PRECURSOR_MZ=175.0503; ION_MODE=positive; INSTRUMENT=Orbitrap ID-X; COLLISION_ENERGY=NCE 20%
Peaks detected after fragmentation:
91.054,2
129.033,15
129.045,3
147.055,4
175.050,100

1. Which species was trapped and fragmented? [M+H]+
2. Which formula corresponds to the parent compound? C9H6N2O2
3. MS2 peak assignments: 147.055 C8H7N2O+, 129.045 C8H5N2+
4. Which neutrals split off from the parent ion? CO (carbon monoxide) to 147.055; CH2O2 (formic acid (or H2O + CO)) to 129.045
5. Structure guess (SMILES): O=C(O)c1cc2ccccc2nn1
6. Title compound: cinnoline-3-carboxylic acid
